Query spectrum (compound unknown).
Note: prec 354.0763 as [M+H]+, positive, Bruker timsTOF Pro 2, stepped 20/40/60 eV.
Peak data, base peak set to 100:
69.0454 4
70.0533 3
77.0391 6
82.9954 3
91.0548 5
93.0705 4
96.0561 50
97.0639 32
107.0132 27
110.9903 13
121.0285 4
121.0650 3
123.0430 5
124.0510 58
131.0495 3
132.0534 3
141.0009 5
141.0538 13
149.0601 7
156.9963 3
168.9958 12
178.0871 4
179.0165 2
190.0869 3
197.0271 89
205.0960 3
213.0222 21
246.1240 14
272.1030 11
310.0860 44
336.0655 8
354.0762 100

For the [M+H]+ case the neutral comes to 354.0763 - 1.0073 = 353.0690 Da.
10 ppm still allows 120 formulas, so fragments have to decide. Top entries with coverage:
C11H16FN3O7S -0.8 ppm, 78%
C15H17ClN3O3P -1.6 ppm, 78%
C12H9F2N7O4 +1.7 ppm, 81%
C14H15N3O6S +2.5 ppm, 95%
C12H17F2N3O3S2 +3.1 ppm, 91%
The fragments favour C14H15N3O6S (+2.5 ppm; RDBE 9).
Taking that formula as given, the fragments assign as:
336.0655 C14H14N3O5S+, loss of water (H2O)
310.0860 C13H16N3O4S+, loss of carbon dioxide (CO2)
213.0222 C9H9O4S+, loss of C5H7N3O2
197.0271 C9H9O3S+, loss of C5H7N3O3
168.9958 C7H5O3S+, loss of C7H11N3O3
124.0510 C5H6N3O+, loss of C9H10O5S
110.9903 C5H3OS+, loss of C9H13N3O5
107.0132 C6H3O2+, loss of C8H13N3O4S
96.0561 C4H6N3+, loss of C10H10O6S
Result: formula C14H15N3O6S, SMILES Cn1ncc(NS(=O)(=O)c2cccc3c2OCCCO3)c1C(=O)O
